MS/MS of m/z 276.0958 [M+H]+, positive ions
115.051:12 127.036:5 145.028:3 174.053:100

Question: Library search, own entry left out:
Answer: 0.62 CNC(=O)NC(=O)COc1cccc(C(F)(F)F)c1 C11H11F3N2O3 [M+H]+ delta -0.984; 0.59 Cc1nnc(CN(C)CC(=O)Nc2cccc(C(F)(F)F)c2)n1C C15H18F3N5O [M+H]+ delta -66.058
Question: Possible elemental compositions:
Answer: C11H12F3N3O2 (+1.3 ppm), C6H13ClF3N7 (+4.4 ppm), C10H17ClF3NO2 (-5.3 ppm); 24 CHNOPSFCl formulas within 10 ppm
Question: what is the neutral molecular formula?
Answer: C11H12F3N3O2
Question: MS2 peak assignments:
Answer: 174.053 C8H7F3N+, 115.051 C4H7N2O2+
Question: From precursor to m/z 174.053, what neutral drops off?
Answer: C3H6N2O2
Question: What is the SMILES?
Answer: CNC(=O)NC(=O)CNc1cccc(C(F)(F)F)c1
Question: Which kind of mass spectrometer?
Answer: Bruker timsTOF Pro 2
Question: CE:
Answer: 40 eV
Question: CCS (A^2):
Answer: 159.7
